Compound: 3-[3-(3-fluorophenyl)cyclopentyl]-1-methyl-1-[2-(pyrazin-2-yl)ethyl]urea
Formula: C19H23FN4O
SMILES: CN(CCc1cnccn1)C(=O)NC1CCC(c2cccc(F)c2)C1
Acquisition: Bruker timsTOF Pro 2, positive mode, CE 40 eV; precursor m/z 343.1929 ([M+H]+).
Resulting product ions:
95.060 100
107.060 32
109.045 5
138.103 5
164.082 6
Ion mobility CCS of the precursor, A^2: 189.9
